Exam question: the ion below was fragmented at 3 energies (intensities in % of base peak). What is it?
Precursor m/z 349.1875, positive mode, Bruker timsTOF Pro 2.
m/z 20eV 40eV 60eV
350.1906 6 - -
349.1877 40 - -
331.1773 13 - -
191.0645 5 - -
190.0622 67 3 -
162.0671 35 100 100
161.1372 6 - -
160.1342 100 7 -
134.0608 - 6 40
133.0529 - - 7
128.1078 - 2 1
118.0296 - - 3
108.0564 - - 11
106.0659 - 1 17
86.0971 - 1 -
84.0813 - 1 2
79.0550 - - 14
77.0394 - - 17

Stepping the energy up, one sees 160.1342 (C8H18NO2+) lose its lead to 162.0671 (C8H8N3O+).
1. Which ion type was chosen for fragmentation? [M+H]+
2. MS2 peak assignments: 331.1773 C17H23N4O3+; 190.0622 C9H8N3O2+; 162.0671 C8H8N3O+; 160.1342 C8H18NO2+; 134.0608 C8H8NO+; 108.0564 C5H6N3+; 106.0659 C7H8N+; 79.0550 C6H7+
3. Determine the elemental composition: C17H24N4O4
4. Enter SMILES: N1(C(=O)Cc2c(C)[nH]c3ccnn3c2=O)CC(COC)OC(C)(C)C1
